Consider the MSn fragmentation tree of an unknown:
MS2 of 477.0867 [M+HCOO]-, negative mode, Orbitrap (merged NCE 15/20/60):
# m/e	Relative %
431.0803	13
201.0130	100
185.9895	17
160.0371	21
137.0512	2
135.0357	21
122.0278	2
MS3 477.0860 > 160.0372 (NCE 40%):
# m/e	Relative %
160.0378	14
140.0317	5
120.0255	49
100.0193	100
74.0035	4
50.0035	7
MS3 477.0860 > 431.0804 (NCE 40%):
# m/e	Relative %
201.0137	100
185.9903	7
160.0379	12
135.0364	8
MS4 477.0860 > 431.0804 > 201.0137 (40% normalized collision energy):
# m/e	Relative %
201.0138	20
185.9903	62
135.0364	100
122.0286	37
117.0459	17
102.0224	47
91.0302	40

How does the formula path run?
C18H17F4N4O5S- -(CH2O2)-> C17H15F4N4O3S- -(C10H9F3N2O)-> C7H6FN2O2S-
Molecular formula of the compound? C17H16F4N4O3S
Top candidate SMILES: CN1c2ccc(F)cc2N(CCNC(=O)Nc2ccccc2C(F)(F)F)S1(=O)=O
